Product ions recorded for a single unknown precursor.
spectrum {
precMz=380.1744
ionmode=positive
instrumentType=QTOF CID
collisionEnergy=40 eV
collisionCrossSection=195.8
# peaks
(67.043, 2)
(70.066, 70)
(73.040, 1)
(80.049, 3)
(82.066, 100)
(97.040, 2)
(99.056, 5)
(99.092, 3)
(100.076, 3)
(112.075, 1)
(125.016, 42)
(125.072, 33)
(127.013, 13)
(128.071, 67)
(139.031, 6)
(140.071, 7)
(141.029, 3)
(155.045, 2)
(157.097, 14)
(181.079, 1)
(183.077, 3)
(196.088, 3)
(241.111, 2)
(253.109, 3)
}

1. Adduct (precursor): [M+H]+
2. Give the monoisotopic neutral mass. 379.1663
3. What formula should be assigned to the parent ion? C19H27ClN3O3+
4. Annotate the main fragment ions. 157.097 C7H13N2O2+, 140.071 C7H10NO2+, 139.031 C8H8Cl+, 128.071 C6H10NO2+, 125.072 C6H9N2O+, 125.016 C7H6Cl+, 82.066 C5H8N+, 70.066 C4H8N+
5. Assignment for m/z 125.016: C7H6Cl+
6. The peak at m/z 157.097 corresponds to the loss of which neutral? C12H14ClNO
7. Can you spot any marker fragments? 125.016 = chlorobenzyl
8. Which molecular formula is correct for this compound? C19H26ClN3O3
9. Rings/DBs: 8
10. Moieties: lactam; urea; benzene ring; piperidine; aryl chloride
11. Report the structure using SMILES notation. CC(C)C(CNC(=O)N1CCC2(CC1)NC(=O)CO2)c1ccc(Cl)cc1
